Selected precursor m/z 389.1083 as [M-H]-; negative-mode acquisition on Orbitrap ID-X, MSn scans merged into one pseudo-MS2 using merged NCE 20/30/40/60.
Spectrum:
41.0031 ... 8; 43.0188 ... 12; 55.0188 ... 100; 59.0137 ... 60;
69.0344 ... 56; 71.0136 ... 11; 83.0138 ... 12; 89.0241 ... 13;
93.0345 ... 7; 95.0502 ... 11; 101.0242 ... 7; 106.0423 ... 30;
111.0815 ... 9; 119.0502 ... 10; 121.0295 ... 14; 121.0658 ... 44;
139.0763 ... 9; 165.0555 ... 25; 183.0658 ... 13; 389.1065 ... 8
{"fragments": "121.0658 C8H9O-; 106.0423 C7H6O-; 69.0344 C4H5O-; 59.0137 C2H3O2-; 55.0188 C3H3O-", "formula": "C16H22O11", "rdbe": "6", "smiles": "CC1OC(=O)CC2C(C(=O)O)=COC(OC3OC(CO)C(O)C(O)C3O)C12"}
